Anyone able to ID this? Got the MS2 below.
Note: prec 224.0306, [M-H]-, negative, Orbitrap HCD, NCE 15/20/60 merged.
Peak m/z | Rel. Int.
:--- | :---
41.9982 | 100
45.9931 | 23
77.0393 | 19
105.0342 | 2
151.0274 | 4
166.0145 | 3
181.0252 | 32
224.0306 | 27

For [M-H]- the neutral molecule weighs 224.0306 + 1.0073 = 225.0379.
Neutral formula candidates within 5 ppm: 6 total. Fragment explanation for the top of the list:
C6H9F2N3O2S -2.1 ppm, 100%
C8H7N3O5 -3.1 ppm, 100%
C7H13FNO2PS -4.4 ppm, 96%
Candidate C8H7N3O5 preferred (-3.1 ppm, RDBE 7); candidates such as C6H9F2N3O2S achieve the same coverage only with more heteroatom kinds.
What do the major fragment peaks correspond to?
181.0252 C7H5N2O4-, loss of isocyanic acid (CHNO)
166.0145 C7H4NO4-, loss of CH2N2O
151.0274 C7H5NO3-, loss of CHN2O2
45.9931 NO2-, loss of C8H6N2O3
41.9982 CNO-, loss of C7H6N2O4; cyanate
Pieces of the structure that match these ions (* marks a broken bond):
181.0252 *c1cc([N+](=O)[O-])cc([N+](=O)[O-])c1C
Identified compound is dinitolmide; C8H7N3O5; Cc1c(C(N)=O)cc([N+](=O)[O-])cc1[N+](=O)[O-]
